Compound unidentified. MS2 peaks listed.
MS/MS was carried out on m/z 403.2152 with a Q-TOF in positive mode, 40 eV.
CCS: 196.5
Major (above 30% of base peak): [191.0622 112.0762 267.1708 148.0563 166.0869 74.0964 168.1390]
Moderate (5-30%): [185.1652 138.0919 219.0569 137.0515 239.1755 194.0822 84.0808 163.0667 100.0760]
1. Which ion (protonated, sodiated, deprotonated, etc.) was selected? [M+H]+
2. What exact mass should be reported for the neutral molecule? 402.2067
3. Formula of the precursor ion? C21H28FN4O3+
4. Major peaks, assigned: 219.0569 C11H8FN2O2+, 191.0622 C10H8FN2O+, 185.1652 C10H21N2O+, 168.1390 C10H18NO+, 138.0919 C8H12NO+, 137.0515 C7H6FN2+, 112.0762 C6H10NO+, 74.0964 C4H12N+
5. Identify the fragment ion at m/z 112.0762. C6H10NO+
6. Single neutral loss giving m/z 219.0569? C10H20N2O
7. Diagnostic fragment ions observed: 84.0808 = tetrahydropyridinium (piperidine type)
8. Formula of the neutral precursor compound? C21H27FN4O3
9. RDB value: 10
10. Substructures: amide; benzene ring; piperidine; aryl fluoride
11. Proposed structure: CCN(CC)C(=O)C1CCN(C(=O)CCc2nc(-c3ccc(F)cc3)no2)CC1
